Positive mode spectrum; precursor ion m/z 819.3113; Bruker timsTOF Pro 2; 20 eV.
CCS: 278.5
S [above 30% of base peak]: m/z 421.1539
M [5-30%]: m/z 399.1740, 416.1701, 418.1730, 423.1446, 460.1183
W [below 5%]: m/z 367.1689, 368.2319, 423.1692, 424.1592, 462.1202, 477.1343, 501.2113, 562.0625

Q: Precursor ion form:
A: [2M+Na]+
Q: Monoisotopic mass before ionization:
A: 398.1624
Q: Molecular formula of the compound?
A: C17H26N4O5S
